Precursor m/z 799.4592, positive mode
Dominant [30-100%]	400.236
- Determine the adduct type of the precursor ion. [2M+H]+
- Deduce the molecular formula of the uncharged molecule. C21H29N5O3
- Fragmentation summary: 400.236 C21H30N5O3+
- MS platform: Bruker timsTOF Pro 2
- Which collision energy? 20/40/60 eV combined
- Collision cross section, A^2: 289.6
